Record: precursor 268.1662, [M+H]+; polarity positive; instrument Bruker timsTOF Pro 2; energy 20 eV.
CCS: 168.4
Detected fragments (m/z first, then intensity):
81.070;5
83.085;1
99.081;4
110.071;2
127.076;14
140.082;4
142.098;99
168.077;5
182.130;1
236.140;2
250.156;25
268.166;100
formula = C13H21N3O3
smiles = COCCn1cc(NC(=O)C2CCOC(C)C2)cn1
